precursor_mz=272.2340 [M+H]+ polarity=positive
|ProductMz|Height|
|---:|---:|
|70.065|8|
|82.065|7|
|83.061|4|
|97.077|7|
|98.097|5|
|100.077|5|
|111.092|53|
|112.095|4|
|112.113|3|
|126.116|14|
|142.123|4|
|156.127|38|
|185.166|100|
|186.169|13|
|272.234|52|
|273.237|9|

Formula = C14H29N3O2
Fragments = 185.166 C10H21N2O+, 156.127 C8H16N2O+, 111.092 C6H11N2+
Smiles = CCC1CN(CCC(=O)N(C)C)CCN1CCOC
Instrument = Bruker timsTOF Pro 2
Collision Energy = 20/40/60 eV combined
Ccs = 166.9
